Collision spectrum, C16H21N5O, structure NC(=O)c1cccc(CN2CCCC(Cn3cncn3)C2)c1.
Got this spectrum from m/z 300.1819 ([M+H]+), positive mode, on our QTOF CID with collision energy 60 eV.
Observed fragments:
mass=134.061, height=100 C8H8NO+ | mass=106.066, height=100 C7H8N+ | mass=77.040, height=45 C6H5+ | mass=79.055, height=37 C6H7+ | mass=91.055, height=27 C7H7+ | mass=116.051, height=14 C8H6N+ | mass=78.035, height=11 | mass=119.050, height=8 C8H7O+
CCS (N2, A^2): 176.2
